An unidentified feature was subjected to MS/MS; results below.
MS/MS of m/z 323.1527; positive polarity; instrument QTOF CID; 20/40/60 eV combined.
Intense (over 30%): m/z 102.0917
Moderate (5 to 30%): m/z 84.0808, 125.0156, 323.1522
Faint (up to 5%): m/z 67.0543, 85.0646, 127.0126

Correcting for [M+H]+, the parent compound comes out at 323.1527 - 1.0073 = 322.1454 Da.
38 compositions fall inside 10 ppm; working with C17H23ClN2O2 (+1.9 ppm; RDBE 7).
Formulas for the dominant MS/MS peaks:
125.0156 C7H6Cl+, loss of C10H18N2O2; chlorobenzyl
102.0917 C5H12NO+, loss of C12H12ClNO
85.0646 C5H9O+, loss of C12H15ClN2O
84.0808 C5H10N+, loss of C12H14ClNO2
Structural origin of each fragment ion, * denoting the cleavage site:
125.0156 *C(*)c1cccc(Cl)c1
102.0917 *N1CCCC1CO
85.0646 *CCCC(*)CO
It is (2R)-N-[3-(3-chlorophenyl)cyclopentyl]-2-(hydroxymethyl)pyrrolidine-1-carboxamide, C17H23ClN2O2; SMILES string O=C(NC1CCC(c2cccc(Cl)c2)C1)N1CCCC1CO.
